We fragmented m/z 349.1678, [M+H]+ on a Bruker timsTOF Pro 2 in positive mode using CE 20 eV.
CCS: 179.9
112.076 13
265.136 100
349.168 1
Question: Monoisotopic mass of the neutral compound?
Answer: 348.1598
Question: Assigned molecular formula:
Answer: C17H21FN4O3
Question: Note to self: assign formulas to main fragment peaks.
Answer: 265.136 C14H18FN2O2+, 112.076 C6H10NO+
Question: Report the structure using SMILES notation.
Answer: Cc1noc(C2C(C)OCCN2CC(=O)NCc2ccccc2F)n1
